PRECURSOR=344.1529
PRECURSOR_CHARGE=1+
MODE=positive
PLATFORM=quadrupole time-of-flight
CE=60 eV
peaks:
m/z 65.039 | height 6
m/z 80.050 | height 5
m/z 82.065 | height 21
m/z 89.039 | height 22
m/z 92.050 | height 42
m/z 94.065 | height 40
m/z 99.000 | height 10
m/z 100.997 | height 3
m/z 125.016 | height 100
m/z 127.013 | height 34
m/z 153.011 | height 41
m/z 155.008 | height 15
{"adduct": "[M+H]+", "formula": "C19H22ClN3O", "smiles": "Cc1cc(Cl)ccc1C(=O)NC1CCN(Cc2cccnc2)CC1"}
